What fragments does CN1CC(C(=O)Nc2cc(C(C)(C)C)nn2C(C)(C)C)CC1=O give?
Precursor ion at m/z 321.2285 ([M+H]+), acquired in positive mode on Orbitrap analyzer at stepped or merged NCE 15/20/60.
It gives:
strong (>30%): 176.118 222.124 265.166
medium (5-30%): 57.070 138.066 140.118 166.061 194.129
